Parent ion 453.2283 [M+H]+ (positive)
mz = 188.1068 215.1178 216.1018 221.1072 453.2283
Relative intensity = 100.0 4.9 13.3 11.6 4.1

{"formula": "C28H28N4O2", "fragments": "221.1072 C15H13N2+, 216.1018 C13H14NO2+, 215.1178 C13H15N2O+, 188.1068 C12H14NO+", "smiles": "CC(C)C(C(=O)NC(Cc1ccccc1)c1nc2ccccc2[nH]1)N1Cc2ccccc2C1=O", "instrument": "Orbitrap ID-X", "collision_energy": "NCE 30"}
